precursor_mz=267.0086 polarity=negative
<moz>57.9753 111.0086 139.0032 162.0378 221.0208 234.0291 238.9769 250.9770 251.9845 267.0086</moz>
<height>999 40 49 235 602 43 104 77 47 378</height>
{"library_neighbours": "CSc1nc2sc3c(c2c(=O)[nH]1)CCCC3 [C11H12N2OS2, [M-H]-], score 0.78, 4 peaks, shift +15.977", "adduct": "[M-H]-", "formula": "C11H12N2S3", "smiles": "CSc1nc2sc3c(c2c(=S)[nH]1)CCCC3", "instrument": "Orbitrap ID-X", "collision_energy": "NCE 45%"}
